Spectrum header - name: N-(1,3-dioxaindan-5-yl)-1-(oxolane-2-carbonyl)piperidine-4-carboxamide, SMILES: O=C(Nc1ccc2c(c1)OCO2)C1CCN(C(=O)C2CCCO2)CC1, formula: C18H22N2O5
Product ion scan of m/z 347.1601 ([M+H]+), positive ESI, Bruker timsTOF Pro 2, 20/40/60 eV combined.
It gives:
347.161 988, 329.150 23, 319.167 49, 249.124 398, 231.113 21, 210.113 282, 188.071 23, 182.118 251, 136.040 20, 112.076 1000, 94.066 56, 84.081 269, 71.050 247
Collision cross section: 185.3
